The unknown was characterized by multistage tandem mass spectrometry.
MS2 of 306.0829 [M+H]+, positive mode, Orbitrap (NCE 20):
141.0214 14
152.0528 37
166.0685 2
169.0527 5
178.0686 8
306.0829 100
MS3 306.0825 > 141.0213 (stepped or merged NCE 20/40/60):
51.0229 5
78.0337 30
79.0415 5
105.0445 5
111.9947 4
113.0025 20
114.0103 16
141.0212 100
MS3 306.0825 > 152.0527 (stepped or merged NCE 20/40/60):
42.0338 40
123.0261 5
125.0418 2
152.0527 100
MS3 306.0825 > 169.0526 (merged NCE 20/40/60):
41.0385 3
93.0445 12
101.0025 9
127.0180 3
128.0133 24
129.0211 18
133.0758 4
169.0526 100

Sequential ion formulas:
C15H17ClN3S+ -(C9H11NS)-> C6H6ClN2+
C15H17ClN3S+ -(C7H7ClN2)-> C8H10NS+
C15H17ClN3S+ -(C7H7NS)-> C8H10ClN2+
formula	C15H16ClN3S
smiles	Clc1cnccc1N1CC(N2CCc3sccc3C2)C1
